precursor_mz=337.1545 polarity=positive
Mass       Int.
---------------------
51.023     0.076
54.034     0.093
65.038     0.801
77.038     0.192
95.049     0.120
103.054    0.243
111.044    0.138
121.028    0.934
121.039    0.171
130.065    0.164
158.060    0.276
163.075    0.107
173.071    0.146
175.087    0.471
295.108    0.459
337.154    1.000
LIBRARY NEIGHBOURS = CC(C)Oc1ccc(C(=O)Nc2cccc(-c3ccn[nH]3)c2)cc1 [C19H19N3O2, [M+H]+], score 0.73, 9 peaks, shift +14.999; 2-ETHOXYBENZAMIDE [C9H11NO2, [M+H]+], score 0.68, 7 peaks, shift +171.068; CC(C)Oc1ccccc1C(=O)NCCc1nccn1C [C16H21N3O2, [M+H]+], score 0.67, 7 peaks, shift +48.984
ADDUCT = [M+H]+
NEUTRAL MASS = 336.1474
FORMULA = C20H20N2O3
FRAGMENTS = 295.108 C17H15N2O3+, 175.087 C10H11N2O+, 158.060 C10H8NO+, 121.028 C7H5O2+, 65.038 C5H5+
GROUPS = amide; benzene ring; pyridine; furan
SMILES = CC(C)Oc1ccc(C(=O)NCc2cncc(-c3ccoc3)c2)cc1
INSTRUMENT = Orbitrap ID-X, MSn scans merged into one pseudo-MS2
COLLISION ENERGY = merged NCE 20/40/45/60
